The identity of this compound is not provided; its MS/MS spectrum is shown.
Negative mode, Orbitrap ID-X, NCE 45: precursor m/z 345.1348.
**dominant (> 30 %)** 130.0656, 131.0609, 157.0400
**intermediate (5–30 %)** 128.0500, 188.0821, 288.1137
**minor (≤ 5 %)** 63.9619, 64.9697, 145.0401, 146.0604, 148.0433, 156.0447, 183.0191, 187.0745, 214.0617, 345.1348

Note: [M-H]- assumed; M = 345.1348 + 1.0073 = 346.1421 Da.
The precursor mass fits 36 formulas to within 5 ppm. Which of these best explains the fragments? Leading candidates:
C15H18F4N4O +1.2 ppm, 97%
C10H16F2N10O2 -1.4 ppm, 97%
C20H18N4O2 -2.6 ppm, 98%
C11H20FN8O2P -2.9 ppm, 98%
Candidate C20H18N4O2 preferred (-2.6 ppm, RDBE 14); candidates such as C11H20FN8O2P achieve the same coverage only with more heteroatom kinds.
Consistent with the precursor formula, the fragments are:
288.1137 C18H14N3O-, loss of C2H3NO
214.0617 C11H8N3O2-, loss of C9H9N
188.0821 C10H10N3O-, loss of C10H7NO
187.0745 C10H9N3O-, loss of C10H8NO
157.0400 C9H5N2O-, loss of C11H12N2O
146.0604 C9H8NO-, loss of C11H9N3O
131.0609 C8H7N2-, loss of C12H10N2O2
130.0656 C9H8N-, loss of C11H9N3O2
128.0500 C9H6N-, loss of C11H11N3O2
Fragmentation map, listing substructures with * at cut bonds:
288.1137 *c1cc2cc(NC(=O)Cc3c[nH]c4ccccc34)ccc2[nH]1
214.0617 *C(=O)Nc1ccc2[nH]c(C(=O)NC)cc2c1
188.0821 *Nc1ccc2[nH]c(C(=O)NC)cc2c1
187.0745 *Nc1ccc2[nH]c(C(=O)NC)cc2c1
Everything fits C(C(=O)Nc1ccc2[nH]c(C(=O)NC)cc2c1)c1c[nH]c2ccccc12, a C20H18N4O2 molecule.
